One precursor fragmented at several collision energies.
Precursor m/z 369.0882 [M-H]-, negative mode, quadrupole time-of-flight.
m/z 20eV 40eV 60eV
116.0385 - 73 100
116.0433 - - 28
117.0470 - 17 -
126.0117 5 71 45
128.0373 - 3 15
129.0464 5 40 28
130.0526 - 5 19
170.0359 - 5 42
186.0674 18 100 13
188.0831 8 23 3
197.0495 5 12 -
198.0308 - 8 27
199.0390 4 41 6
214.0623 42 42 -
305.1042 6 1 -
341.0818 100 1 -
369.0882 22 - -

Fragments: 197.0495 C9H10ClN2O-; 126.0117 C6H5ClN-
Formula: C17H15ClN6O2
Smiles: CN(CC(=O)Nc1ccccc1Cl)C(=O)c1cccc(-n2cnnn2)c1
Name: N-(2-chlorophenyl)-2-{N-methyl-1-[3-(1H-1,2,3,4-tetrazol-1-yl)phenyl]formamido}acetamide
